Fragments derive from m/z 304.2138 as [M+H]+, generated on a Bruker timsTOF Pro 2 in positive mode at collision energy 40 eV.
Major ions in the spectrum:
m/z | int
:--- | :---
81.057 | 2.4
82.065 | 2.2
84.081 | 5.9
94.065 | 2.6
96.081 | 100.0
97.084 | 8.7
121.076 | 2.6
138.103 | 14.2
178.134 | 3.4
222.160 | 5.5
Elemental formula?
C16H25N5O
What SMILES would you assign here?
Cc1cnn(CC2CCCN2Cc2noc(C(C)(C)C)n2)c1
